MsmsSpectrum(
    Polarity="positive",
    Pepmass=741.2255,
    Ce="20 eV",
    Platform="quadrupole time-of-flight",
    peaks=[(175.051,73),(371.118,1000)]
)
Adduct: [2M+H]+
Formula: C18H18N4O3S
Precursor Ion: C36H37N8O6S2+
